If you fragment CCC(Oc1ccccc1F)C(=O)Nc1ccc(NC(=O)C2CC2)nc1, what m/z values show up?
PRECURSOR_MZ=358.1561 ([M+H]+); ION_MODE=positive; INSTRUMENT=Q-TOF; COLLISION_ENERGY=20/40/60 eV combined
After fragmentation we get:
| mz | I [%] |
| --- | --- |
| 109.0637 | 5 |
| 133.0763 | 4 |
| 136.0510 | 6 |
| 147.0558 | 16 |
| 150.1031 | 12 |
| 161.0716 | 11 |
| 164.0824 | 46 |
| 177.0901 | 4 |
| 178.0979 | 4 |
| 179.1054 | 5 |
| 200.1190 | 7 |
| 204.0773 | 4 |
| 214.0981 | 22 |
| 218.1290 | 10 |
| 232.1087 | 55 |
| 246.1241 | 5 |
| 247.1317 | 12 |
| 290.1303 | 5 |
| 340.1457 | 7 |
| 358.1566 | 100 |
CCS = 192.0
